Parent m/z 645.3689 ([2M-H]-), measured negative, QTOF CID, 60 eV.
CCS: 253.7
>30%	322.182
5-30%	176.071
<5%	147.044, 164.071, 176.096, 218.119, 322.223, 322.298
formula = C21H25NO2
fragments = 322.182 C21H24NO2-; 176.071 C10H10NO2-
smiles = CC1(C)CN(C(=O)CCc2cccc(O)c2)CC1c1ccccc1
name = 1-(3,3-dimethyl-4-phenylpyrrolidin-1-yl)-3-(3-hydroxyphenyl)propan-1-one
